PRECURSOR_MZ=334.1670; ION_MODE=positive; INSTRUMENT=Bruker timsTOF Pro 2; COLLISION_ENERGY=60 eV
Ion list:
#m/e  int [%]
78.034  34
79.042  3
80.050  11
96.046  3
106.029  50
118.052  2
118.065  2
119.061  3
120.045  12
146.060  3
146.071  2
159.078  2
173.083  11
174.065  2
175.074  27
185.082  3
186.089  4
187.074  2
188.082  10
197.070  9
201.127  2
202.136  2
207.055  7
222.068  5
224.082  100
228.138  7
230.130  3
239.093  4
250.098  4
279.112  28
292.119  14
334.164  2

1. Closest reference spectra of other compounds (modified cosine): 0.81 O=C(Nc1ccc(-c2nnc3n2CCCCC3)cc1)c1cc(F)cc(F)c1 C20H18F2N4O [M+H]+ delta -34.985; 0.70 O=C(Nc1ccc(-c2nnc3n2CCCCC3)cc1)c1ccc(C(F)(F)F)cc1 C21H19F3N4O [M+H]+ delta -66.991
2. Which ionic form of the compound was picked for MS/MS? [M+H]+
3. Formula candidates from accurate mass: C8H22ClF2N9O (-2.0 ppm), C19H19N5O (+2.3 ppm), C11H23F4N5S (-3.9 ppm), C11H23N7O3S (+4.2 ppm), C11H26ClF2N5S (+9.5 ppm); 35 CHNOPSFCl formulas within 10 ppm
4. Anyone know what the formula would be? C19H19N5O
5. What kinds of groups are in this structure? amide, benzene ring, pyridine
6. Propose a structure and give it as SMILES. C1CCc2nnc(-c3ccc(NC(=O)c4cccnc4)cc3)n2CC1
